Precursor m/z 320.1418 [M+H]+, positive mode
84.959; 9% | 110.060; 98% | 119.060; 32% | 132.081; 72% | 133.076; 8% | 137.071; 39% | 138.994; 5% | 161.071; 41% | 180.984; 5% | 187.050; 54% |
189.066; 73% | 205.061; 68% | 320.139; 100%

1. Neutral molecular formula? C16H21N3O2S
2. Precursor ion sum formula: C16H22N3O2S+
3. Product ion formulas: 137.071 C7H9N2O+; 110.060 C6H8NO+
4. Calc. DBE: 8
5. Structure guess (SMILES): CC(C)(C)OC(=O)N1CCN(c2nc3ccccc3s2)CC1
6. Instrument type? Orbitrap ID-X
7. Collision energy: merged NCE 20/30/60
